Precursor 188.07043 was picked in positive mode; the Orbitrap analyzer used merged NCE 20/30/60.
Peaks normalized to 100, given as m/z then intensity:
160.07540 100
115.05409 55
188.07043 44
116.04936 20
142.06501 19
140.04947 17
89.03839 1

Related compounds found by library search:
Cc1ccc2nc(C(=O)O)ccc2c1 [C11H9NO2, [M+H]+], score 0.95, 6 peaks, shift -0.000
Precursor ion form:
[M+H]+
exact_mass_neutral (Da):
187.0633
Neutral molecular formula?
C11H9NO2
Fragment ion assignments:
160.07540 C10H10NO+; 142.06501 C10H8N+; 140.04947 C10H6N+
Which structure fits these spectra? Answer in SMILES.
Cc1cc(C(=O)O)nc2ccccc12
Which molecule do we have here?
4-methylquinoline-2-carboxylic acid
